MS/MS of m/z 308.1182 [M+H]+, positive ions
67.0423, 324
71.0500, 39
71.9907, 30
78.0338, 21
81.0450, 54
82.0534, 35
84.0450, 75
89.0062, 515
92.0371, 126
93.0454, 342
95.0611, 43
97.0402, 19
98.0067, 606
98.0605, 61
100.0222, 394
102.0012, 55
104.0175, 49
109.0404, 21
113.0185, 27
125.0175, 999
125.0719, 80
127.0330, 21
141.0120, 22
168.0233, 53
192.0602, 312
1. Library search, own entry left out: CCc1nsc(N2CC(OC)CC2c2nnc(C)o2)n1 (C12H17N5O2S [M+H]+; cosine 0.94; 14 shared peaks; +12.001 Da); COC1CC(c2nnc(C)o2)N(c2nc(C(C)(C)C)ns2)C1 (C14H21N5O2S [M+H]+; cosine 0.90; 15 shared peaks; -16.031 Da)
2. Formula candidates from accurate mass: C13H17N5O2S (+2.0 ppm), C10H15F2N5O4 (+5.6 ppm), C9H17N5O7 (-6.1 ppm); 41 CHNOPSFCl formulas within 10 ppm
3. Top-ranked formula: C13H17N5O2S
4. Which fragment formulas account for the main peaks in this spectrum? 192.0602 C9H10N3S+, 125.0719 C6H9N2O+, 125.0175 C5H5N2S+, 98.0605 C5H8NO+, 93.0454 C5H5N2+, 92.0371 C5H4N2+, 84.0450 C4H6NO+, 67.0423 C4H5N+
5. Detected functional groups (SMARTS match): methoxy, pyrrolidine
6. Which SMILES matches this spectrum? COC1CC(c2nnc(C)o2)N(c2nc(C3CC3)ns2)C1
7. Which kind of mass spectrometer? Bruker timsTOF Pro 2
8. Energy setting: 60 eV
9. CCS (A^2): 169.3
